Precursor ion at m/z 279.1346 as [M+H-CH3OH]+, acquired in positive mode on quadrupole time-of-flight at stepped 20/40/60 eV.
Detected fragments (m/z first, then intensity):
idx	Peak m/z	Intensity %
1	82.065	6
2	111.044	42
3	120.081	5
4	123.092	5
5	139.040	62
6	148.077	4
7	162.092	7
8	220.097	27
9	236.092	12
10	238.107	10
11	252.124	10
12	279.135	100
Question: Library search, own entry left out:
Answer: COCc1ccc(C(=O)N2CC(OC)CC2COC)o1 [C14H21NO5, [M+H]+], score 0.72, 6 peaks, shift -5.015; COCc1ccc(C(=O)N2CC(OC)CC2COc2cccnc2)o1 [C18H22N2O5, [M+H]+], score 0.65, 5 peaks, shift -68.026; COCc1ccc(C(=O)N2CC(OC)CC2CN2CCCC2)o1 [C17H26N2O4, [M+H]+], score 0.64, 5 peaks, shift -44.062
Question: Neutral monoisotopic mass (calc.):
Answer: 310.1529
Question: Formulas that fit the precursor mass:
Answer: C16H26N2S2 (-0.7 ppm), C21H20F2 (+0.7 ppm), C15H22N2O5 (+2.1 ppm), C15H31ClS2 (-6.6 ppm); 28 CHNOPSFCl formulas within 10 ppm
Question: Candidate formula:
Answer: C15H22N2O5
Question: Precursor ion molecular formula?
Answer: C14H19N2O4+
Question: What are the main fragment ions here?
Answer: 220.097 C12H14NO3+, 139.040 C7H7O3+, 111.044 C6H7O2+
Question: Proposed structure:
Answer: CNC(=O)C1(COC)CCCN1C(=O)c1ccc(COC)o1
